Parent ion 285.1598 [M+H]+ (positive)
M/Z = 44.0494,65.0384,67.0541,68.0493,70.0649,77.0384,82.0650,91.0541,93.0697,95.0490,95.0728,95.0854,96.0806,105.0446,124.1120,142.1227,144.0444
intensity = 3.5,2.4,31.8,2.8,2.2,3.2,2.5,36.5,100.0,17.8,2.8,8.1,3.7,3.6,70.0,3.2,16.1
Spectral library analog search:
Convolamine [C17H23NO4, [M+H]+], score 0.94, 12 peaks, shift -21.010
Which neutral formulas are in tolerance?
C17H20N2O2 (+0.2 ppm), C12H21ClN6 (+3.2 ppm), C11H26Cl2N4 (-3.3 ppm), C14H21FN2O3 (-3.9 ppm); 12 CHNOPSFCl formulas within 5 ppm
Formula:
C17H20N2O2
Fragment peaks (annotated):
124.1120 C8H14N+; 95.0490 C6H7O+; 93.0697 C7H9+; 91.0541 C7H7+; 67.0541 C5H7+
Class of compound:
Indolecarboxylic acids and derivatives
Exam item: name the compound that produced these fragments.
tropisetron
Annotated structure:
CN1C2CCC1CC(OC(=O)c1c[nH]c3ccccc13)C2
MS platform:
Orbitrap ID-X
CE:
NCE 60%
